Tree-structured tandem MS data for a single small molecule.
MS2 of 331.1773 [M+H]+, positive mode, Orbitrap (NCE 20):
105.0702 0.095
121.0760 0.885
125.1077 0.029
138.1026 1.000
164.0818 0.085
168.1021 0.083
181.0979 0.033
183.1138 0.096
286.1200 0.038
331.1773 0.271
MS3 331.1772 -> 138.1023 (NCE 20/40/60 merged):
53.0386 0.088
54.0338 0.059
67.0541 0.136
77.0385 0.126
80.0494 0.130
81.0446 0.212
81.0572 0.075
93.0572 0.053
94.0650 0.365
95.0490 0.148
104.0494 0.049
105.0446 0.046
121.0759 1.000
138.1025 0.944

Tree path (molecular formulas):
C17H23N4O3+ -(C10H11NO3)-> C7H12N3+
Top-ranked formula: C17H22N4O3
Molecular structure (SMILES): CCOc1ccc(NC(=O)NC2CCc3[nH]ncc3C2)cc1OC
